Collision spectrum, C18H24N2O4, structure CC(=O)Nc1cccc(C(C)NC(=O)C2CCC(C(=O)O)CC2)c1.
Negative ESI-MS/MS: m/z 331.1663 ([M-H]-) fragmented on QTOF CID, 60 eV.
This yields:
TALL, 30-100%: 118.066 [C8H8N-]
MEDIUM, 5-30%: 117.043; 160.074; 160.076 [C10H10NO-]; 161.071 [C9H9N2O-]
SHORT, 0-5%: 92.051 [C6H6N-]; 134.060 [C8H8NO-]; 134.070
CCS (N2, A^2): 178.7
